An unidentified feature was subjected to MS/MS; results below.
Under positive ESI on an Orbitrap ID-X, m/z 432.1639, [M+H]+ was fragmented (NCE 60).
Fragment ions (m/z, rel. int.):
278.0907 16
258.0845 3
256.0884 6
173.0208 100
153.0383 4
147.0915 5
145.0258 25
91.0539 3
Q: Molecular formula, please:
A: C21H20F3N5O2
Q: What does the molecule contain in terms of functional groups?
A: amide, benzene ring, pyrazole, pyrimidine, trifluoromethyl
Q: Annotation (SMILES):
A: CC(C)c1cc(=O)nc(-n2nc(C3CC3)cc2NC(=O)c2ccccc2C(F)(F)F)[nH]1
